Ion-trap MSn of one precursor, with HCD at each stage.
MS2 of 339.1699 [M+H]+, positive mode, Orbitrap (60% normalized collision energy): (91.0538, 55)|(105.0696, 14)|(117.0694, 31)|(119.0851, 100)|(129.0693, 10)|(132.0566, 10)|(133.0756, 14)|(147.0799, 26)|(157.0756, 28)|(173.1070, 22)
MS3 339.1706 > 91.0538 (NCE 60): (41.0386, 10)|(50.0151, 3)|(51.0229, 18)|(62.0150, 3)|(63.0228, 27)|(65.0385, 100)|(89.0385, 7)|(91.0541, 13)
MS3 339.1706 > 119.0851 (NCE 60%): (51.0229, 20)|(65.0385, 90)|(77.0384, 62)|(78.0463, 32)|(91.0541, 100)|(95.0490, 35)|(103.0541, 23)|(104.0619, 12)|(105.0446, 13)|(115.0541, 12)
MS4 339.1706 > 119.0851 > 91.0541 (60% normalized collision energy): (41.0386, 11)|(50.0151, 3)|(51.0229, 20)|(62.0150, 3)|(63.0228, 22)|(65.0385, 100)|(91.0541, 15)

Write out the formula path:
C20H23N2O3+ -(C13H16N2O3)-> C7H7+
C20H23N2O3+ -(C11H12N2O3)-> C9H11+ -(C2H4)-> C7H7+
1. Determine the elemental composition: C20H22N2O3
2. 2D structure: c12ccccc1nc(C)n2CC(COc1cccc(C)c1)OC(C)=O
